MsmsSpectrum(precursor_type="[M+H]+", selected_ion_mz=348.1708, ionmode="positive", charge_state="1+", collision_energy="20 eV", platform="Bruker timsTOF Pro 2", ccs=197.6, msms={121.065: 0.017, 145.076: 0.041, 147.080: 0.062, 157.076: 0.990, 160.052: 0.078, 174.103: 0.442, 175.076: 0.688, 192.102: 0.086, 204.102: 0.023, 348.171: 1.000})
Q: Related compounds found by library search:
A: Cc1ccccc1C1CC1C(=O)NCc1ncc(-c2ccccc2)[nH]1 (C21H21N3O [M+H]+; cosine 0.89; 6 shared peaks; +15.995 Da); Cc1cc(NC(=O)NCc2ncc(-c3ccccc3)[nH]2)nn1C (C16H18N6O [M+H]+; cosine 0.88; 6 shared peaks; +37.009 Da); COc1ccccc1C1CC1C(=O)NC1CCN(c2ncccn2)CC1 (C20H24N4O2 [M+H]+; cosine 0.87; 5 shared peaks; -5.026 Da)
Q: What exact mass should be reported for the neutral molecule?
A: 347.1634
Q: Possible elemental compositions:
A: C21H21N3O2 (+0.4 ppm), C14H26F4NO2P (-0.6 ppm), C20H26ClNO2 (-4.8 ppm); 50 CHNOPSFCl formulas within 10 ppm
Q: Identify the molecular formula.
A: C21H21N3O2
Q: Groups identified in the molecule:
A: amide; methoxy; benzene ring; imidazole
Q: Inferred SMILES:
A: COc1ccc(C2CC2C(=O)NCc2ncc(-c3ccccc3)[nH]2)cc1
